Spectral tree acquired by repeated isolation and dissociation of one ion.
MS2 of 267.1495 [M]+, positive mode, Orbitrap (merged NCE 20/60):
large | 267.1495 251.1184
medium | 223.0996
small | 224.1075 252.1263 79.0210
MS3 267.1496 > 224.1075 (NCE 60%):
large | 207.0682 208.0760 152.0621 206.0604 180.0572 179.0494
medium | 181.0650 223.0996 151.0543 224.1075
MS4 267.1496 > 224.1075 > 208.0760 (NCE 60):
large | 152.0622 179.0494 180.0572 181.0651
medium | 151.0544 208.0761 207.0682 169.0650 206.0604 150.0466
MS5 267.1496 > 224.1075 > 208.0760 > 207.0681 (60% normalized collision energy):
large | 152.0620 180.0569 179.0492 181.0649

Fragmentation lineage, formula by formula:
C17H19N2O+ -(C2H5N)-> C15H14NO+ -(CH4)-> C14H10NO+ -(H)-> C14H9NO+
Determine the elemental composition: C17H19N2O+. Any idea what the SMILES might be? o1c2cc(=[N+](C)C)ccc-2cc2ccc(N(C)C)cc12. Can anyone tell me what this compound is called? 3,6-bis(dimethylamino)xanthylium.
